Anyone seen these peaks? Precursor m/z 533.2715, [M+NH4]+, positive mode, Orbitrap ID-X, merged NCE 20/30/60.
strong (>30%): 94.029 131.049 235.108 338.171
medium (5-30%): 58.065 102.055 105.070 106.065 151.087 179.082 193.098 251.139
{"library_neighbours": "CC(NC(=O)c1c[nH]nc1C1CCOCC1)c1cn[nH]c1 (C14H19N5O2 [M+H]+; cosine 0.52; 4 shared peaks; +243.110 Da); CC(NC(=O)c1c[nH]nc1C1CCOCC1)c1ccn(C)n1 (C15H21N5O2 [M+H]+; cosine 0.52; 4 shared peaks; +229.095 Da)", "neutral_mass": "515.2380", "formula": "C25H33N5O7", "fragments": "338.171 C16H24N3O5+, 251.139 C13H19N2O3+, 235.108 C12H15N2O3+, 179.082 C9H11N2O2+, 131.049 C9H7O+, 106.065 C7H8N+, 105.070 C8H9+, 94.029 C5H4NO+", "class": "Hybrid peptides", "groups": "carboxylic acid; amide; alcohol; benzene ring", "smiles": "CCC(NC(=O)CC(NC(=O)C(CO)NC(=O)C(CC)NC(=O)c1ccc[nH]1)c1ccccc1)C(=O)O", "name": "Asterinin D", "main_genus": "Aster"}
